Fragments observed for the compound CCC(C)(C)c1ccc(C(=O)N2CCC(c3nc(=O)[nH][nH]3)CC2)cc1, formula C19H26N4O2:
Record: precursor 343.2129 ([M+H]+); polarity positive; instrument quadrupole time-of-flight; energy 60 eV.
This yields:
INTENSE at m/z 118.078 [C9H10+], 146.073.
MODERATE at m/z 90.047, 91.054, 103.054, 105.070, 117.070 [C9H9+], 132.094 [C10H12+], 145.065 [C10H9O+], 160.089, 175.112 [C12H15O+].
FAINT at m/z 77.039 [C6H5+], 115.054 [C9H7+], 131.049 [C9H7O+].
Collision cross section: 195.6
